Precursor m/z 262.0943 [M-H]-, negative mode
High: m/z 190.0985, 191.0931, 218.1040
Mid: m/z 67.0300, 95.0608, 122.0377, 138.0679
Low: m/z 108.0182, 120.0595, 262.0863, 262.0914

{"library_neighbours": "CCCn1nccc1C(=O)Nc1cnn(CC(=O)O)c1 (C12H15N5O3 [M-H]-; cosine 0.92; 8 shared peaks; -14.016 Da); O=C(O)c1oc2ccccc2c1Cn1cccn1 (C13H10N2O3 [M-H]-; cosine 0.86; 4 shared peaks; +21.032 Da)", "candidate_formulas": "C9H15F2N5S (-0.2 ppm), C11H13N5O3 (-1.0 ppm), C7H17F3N3O2P (+2.0 ppm), C6H16F3N5OS (-4.5 ppm); 14 CHNOPSFCl formulas within 10 ppm", "formula": "C11H13N5O3", "fragments": "218.1040 C10H12N5O-; 138.0679 C6H8N3O-; 95.0608 C5H7N2-; 67.0300 C3H3N2-", "neutral_losses": "CO2 (carbon dioxide) to 218.1040", "smiles": "CCn1nccc1C(=O)Nc1cnn(CC(=O)O)c1", "name": "2-[4-(1-ethyl-1H-pyrazole-5-amido)-1H-pyrazol-1-yl]acetic acid", "instrument": "Bruker timsTOF Pro 2", "collision_energy": "stepped 20/40/60 eV", "ccs": "175.4"}
